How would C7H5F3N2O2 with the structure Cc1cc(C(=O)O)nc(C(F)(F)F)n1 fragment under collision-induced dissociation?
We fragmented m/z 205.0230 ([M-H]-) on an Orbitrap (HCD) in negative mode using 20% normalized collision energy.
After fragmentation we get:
161.0330:100[C6H4F3N2-] 111.0249:10 91.0298:8[C5H3N2-] 68.9953:7[CF3-] 205.0229:5[C7H4F3N2O2-] 120.0065:4
